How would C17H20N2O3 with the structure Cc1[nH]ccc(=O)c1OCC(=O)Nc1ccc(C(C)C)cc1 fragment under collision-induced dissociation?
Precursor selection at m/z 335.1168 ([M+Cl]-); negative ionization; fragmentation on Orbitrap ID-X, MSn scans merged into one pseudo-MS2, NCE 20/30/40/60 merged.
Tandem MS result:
Medium (5-30%):
64.019 / 95.038 / 96.045 / 108.046 / 124.040 / 136.040 / 138.056 / 158.097 / 164.035
Large (>30%):
123.033 / 133.052 / 299.140
